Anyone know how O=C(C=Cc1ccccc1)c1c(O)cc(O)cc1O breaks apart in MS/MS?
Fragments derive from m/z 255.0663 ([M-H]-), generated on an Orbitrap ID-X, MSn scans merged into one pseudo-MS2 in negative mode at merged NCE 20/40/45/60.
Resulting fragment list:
{"productMz": [41.0031, 63.0237, 63.9953, 65.0031, 68.9980, 83.0136, 101.0396, 107.0137, 145.0655, 151.0032, 169.0653, 171.0447, 183.0810, 211.0760, 213.0547, 255.0652], "RelativeIntensity": [16, 3, 4, 32, 17, 12, 14, 25, 11, 20, 5, 47, 4, 21, 4, 100], "assignment": ["", "C5H3-", "", "", "", "", "C8H5-", "C6H3O2-", "", "C7H3O4-", "", "", "", "C14H11O2-", "", "C15H11O4-"]}
